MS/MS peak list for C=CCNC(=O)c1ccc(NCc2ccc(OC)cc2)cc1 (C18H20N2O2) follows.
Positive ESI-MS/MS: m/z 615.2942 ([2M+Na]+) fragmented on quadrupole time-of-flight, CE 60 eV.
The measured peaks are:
TALL at m/z 121.065 [C8H9O+].
MEDIUM at m/z 240.104 [C15H14NO2+] / 189.104 [C11H13N2O+] / 132.087 / 77.040 [C6H5+].
